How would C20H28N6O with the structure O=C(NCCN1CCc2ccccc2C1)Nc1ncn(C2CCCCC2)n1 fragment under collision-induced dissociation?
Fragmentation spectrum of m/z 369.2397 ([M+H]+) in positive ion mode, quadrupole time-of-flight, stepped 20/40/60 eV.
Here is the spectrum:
```text
(369.2405,100) [C20H29N6O+]
(236.1510,36) [C11H18N5O+]
(203.1181,4) [C12H15N2O+]
(193.1088,15) [C9H13N4O+]
(177.1391,24) [C11H17N2+]
(167.1293,2) [C8H15N4+]
(160.1127,34) [C11H14N+]
(154.0729,42) [C5H8N5O+]
(134.0970,3) [C9H12N+]
(117.0703,3) [C9H9+]
(111.0306,88) [C3H3N4O+]
(99.0558,3) [C4H7N2O+]
(85.0513,4) [C2H5N4+]
```
